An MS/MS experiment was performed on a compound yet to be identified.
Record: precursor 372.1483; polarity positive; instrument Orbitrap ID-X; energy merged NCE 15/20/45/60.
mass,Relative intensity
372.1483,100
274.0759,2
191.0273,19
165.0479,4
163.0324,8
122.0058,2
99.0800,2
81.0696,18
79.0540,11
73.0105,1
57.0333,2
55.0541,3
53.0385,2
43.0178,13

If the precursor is [M+H]+, then M = 372.1483 - 1.0073 = 371.1410 Da.
At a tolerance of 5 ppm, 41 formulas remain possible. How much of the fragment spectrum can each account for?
C18H21N5O2S -1.5 ppm, 100%
C12H20F3N5O5 -1.7 ppm, 91%
C11H24ClFN7O2P +2.3 ppm, 87%
C15H22FN5O3S -4.6 ppm, 98%
C15H28ClFNO4P -4.9 ppm, 84%
Result: C18H21N5O2S (-1.5 ppm, RDBE 11). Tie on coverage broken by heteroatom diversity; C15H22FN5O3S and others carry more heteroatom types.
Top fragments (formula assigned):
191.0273 C9H7N2OS+, loss of C9H15N3O
165.0479 C8H9N2S+, loss of C10H13N3O2
163.0324 C8H7N2S+, loss of C10H15N3O2
81.0696 C6H9+, loss of C12H13N5O2S
79.0540 C6H7+, loss of C12H15N5O2S
43.0178 C2H3O+, loss of C16H19N5OS
Putative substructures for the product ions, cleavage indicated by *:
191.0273 *C(=O)c1sc(-n2cccc2)nc1C
165.0479 *c1sc(-n2cccc2)nc1C
163.0324 *c1sc(-n2cccc2)nc1C
It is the C18H21N5O2S compound drawn as Cc1nc(-n2cccc2)sc1C(=O)Nc1cnn(CC2CCCCO2)c1.
